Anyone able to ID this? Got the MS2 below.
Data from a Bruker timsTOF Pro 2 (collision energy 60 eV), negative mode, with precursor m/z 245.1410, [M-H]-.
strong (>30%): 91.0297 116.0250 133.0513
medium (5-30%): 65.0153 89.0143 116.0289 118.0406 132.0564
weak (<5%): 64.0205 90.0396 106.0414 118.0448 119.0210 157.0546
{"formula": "C13H18N4O", "groups": "alcohol; nitrile; pyridine", "smiles": "N#Cc1ccc(NC(CO)CC2CCC2)nc1N"}
